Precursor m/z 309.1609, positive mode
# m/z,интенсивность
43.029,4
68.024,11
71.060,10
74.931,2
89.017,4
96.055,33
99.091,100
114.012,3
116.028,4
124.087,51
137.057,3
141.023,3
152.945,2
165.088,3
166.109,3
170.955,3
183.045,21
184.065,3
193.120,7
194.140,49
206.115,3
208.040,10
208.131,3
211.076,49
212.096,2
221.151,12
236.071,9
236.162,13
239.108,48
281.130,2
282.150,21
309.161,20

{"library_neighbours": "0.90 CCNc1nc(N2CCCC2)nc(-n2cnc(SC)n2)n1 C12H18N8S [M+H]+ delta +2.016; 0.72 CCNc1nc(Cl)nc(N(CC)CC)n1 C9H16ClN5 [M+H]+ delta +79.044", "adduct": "[M+H]+", "formula": "C12H20N8S", "fragments": "236.071 C8H10N7S+; 208.040 C6H6N7S+; 194.140 C9H16N5+; 116.028 C3H6N3S+; 68.024 C2H2N3+", "groups": "thioether", "smiles": "CCNc1nc(N(CC)CC)nc(-n2cnc(SC)n2)n1", "name": "N2,N2,N4-TRIETHYL-6-[3-(METHYLSULFANYL)-1H-1,2,4-TRIAZOL-1-YL]-1,3,5-TRIAZINE-2,4-DIAMINE", "instrument": "Orbitrap ID-X", "collision_energy": "45% (normalized)"}
